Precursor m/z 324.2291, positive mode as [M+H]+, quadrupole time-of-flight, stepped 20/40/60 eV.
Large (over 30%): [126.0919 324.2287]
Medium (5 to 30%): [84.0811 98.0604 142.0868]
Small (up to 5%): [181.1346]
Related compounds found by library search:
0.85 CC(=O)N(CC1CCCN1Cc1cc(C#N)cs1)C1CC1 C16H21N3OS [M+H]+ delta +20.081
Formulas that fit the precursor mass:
C10H29N9OS (+0.8 ppm), C16H34ClNO3 (-2.8 ppm), C17H29N3O3 (+2.9 ppm), C12H27F2N7O (-8.3 ppm); 15 CHNOPSFCl formulas within 10 ppm
Best-fit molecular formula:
C17H29N3O3
MS2 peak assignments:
181.1346 C10H17N2O+; 142.0868 C7H12NO2+; 126.0919 C7H12NO+; 98.0604 C5H8NO+; 84.0811 C5H10N+
What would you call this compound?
N-cyclopropyl-N-({1-[2-hydroxy-3-(2-oxopyrrolidin-1-yl)propyl]pyrrolidin-2-yl}methyl)acetamide
Inferred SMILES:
CC(=O)N(CC1CCCN1CC(O)CN1CCCC1=O)C1CC1
